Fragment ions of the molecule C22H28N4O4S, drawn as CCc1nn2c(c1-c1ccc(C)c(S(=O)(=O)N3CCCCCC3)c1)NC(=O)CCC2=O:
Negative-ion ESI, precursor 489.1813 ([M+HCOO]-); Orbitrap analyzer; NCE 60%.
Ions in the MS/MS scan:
big peaks (> 30 %): m/z 281.116, 361.169, 443.175 [C22H27N4O4S-]
mid-size peaks (5–30 %): m/z 63.962 [O2S-], 64.970 [HO2S-], 162.059, 199.110, 226.098 [C13H12N3O-], 236.118 [C15H14N3-], 237.126, 252.113 [C15H14N3O-], 253.121, 264.080 [C12H14N3O2S-], 387.149 [C19H23N4O3S-], 399.185 [C21H27N4O2S-], 415.180 [C21H27N4O3S-]
